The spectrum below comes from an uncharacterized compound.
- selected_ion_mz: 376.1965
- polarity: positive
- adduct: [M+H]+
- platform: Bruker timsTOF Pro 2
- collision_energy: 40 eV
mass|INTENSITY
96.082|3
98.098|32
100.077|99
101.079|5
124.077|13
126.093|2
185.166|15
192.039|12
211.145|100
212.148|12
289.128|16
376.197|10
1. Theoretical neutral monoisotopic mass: 375.1882
2. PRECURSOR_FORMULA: C16H25F3N5O2+
3. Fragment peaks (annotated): 211.145 C11H19N2O2+; 100.077 C5H10NO+; 98.098 C6H12N+
4. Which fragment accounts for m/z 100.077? C5H10NO+
5. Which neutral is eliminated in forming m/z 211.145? C5H6F3N3
6. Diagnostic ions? 100.077 = methylene-morpholinium
7. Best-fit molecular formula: C16H24F3N5O2
8. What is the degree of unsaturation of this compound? 6
9. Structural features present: tertiary amine, urea, piperidine, morpholine, pyrazole, trifluoromethyl
10. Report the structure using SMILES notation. O=C(Nc1cnn(CC(F)(F)F)c1)N1CCCC(CN2CCOCC2)C1
11. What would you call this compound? (3S)-3-[(morpholin-4-yl)methyl]-N-[1-(2,2,2-trifluoroethyl)-1H-pyrazol-4-yl]piperidine-1-carboxamide
